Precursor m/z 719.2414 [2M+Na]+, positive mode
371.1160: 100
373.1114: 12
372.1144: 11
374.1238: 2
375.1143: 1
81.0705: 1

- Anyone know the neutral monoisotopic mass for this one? 348.1256
- Composition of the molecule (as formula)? C16H20N4O3S
- What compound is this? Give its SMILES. CCOC(=O)c1c[nH]n(C2CCN(C(=O)c3cccs3)CC2)c1=N
- Instrument: Bruker timsTOF Pro 2
- Which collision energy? stepped 20/40/60 eV
- CCS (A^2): 261.8
